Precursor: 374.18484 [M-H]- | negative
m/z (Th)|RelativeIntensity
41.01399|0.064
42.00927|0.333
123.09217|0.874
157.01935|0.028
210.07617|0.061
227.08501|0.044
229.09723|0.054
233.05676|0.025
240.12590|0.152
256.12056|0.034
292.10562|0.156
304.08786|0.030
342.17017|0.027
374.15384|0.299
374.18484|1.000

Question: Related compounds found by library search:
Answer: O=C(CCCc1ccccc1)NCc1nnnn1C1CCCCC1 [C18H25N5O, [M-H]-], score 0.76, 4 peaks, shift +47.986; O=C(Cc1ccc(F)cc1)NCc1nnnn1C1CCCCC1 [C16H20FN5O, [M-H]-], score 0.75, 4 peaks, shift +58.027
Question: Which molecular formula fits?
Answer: C18H25N5O4
Question: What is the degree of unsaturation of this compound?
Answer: 9
Question: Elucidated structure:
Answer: COc1cc(C(=O)NCc2nnnn2C2CCCCC2)cc(OC)c1OC
Question: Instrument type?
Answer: Orbitrap ID-X
Question: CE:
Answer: NCE 20/45/60 merged
